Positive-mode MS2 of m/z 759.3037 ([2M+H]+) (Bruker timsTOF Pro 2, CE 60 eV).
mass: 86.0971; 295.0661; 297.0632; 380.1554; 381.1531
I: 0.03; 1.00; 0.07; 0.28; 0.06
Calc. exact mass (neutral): 379.1478. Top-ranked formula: C17H22FN5O2S. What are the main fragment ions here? 380.1554 C17H23FN5O2S+, 295.0661 C12H12FN4O2S+. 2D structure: O=S(=O)(NC1CCc2nnc(-c3ccc(F)cc3)n2C1)N1CCCCC1.
